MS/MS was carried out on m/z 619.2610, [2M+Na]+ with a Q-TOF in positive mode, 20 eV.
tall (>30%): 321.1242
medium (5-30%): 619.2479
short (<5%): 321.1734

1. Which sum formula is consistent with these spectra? C14H22N2O3S
2. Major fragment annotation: 321.1242 C14H22N2NaO3S+
